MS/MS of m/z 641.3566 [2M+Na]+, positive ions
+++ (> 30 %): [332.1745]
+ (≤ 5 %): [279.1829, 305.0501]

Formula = C19H23N3O
Precursor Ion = C38H46N6NaO2+
Fragments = 332.1745 C19H23N3NaO+
Instrument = Bruker timsTOF Pro 2
Collision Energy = 40 eV
Ccs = 253.0
